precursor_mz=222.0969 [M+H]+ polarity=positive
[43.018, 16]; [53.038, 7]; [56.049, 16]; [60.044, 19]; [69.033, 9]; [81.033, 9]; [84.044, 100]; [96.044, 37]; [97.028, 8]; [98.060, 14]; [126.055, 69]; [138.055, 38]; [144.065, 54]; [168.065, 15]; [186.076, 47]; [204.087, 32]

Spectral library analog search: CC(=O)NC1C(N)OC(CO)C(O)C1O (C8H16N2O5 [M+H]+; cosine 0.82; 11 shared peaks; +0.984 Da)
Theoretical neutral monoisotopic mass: 221.0899
Anyone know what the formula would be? C8H15NO6
Annotate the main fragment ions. 204.087 C8H14NO5+, 186.076 C8H12NO4+, 144.065 C6H10NO3+, 138.055 C7H8NO2+, 126.055 C6H8NO2+, 96.044 C5H6NO+, 84.044 C4H6NO+, 60.044 C2H6NO+
Neutral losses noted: H2O (water) to 204.087, H4O2 (two waters) to 186.076
What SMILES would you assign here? CC(=O)NC(C=O)C(O)C(O)C(O)CO
What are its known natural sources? Phaseolus vulgaris, Homo sapiens
Instrument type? Orbitrap ID-X, MSn scans merged into one pseudo-MS2
Which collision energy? NCE 15/20/40/60 merged
